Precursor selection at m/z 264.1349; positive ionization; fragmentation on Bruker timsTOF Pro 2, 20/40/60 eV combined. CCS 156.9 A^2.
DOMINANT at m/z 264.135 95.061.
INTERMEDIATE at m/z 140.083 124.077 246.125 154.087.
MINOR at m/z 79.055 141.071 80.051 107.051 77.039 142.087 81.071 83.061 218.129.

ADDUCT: [M+H]+
NEUTRAL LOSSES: H2O (water) to 246.125
FORMULA: C13H17N3O3
SMILES: Cc1cnn(CC(=O)N2C3CCC2C(C(=O)O)C3)c1
